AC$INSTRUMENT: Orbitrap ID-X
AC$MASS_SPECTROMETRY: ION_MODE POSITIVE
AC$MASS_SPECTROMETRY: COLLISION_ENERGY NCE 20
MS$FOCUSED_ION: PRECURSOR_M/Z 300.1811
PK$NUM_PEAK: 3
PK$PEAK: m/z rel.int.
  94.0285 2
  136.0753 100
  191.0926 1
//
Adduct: [M+H]+
Candidate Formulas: C13H27F2NO2S (+2.6 ppm), C16H21N5O (-2.6 ppm), C8H23ClFN9 (-3.6 ppm), C10H26ClN5O3 (+4.7 ppm); 9 CHNOPSFCl formulas within 5 ppm
Formula: C16H21N5O
Fragments: 136.0753 C8H10NO+
Groups: amide; piperazine; pyrimidine
Smiles: CC(C)n1cccc1C(=O)N1CCN(c2ncccn2)CC1
